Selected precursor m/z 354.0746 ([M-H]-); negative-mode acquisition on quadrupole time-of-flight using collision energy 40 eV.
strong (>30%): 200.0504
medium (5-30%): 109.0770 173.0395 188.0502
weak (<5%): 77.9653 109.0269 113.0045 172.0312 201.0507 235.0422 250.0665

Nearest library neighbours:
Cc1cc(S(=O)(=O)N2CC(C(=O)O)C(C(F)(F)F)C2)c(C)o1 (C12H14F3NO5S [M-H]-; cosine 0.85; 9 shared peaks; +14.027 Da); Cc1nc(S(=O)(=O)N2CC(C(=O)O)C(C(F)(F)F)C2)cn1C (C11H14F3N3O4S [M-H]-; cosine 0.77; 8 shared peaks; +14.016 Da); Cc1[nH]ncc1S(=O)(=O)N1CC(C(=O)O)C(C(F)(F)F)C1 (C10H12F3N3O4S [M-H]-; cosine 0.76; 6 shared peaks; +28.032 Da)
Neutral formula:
C12H16F3N3O4S
Functional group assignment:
carboxylic acid, sulfonamide, pyrrolidine, pyrazole, trifluoromethyl
Top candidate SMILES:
Cc1nn(C)c(C)c1S(=O)(=O)N1CC(C(=O)O)C(C(F)(F)F)C1
Q: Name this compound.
(3S,4S)-4-(trifluoromethyl)-1-[(1,3,5-trimethyl-1H-pyrazol-4-yl)sulfonyl]pyrrolidine-3-carboxylic acid
